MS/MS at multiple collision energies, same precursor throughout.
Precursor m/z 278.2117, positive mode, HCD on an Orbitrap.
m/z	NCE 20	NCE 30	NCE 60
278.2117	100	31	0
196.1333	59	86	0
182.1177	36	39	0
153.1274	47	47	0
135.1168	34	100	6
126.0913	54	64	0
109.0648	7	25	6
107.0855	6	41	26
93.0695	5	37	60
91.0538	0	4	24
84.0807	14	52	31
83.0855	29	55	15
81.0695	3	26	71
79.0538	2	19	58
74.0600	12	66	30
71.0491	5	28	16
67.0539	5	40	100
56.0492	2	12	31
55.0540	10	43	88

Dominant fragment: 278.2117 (C17H28NO2+) at low energy, 67.0539 (C5H7+) at high energy.
- Ion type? [M+H-H2O]+
- State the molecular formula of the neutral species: C17H29NO3
- Propose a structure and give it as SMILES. C1COC2(CCCCC2)CC1NC(=O)CC(C)(O)C1CC1
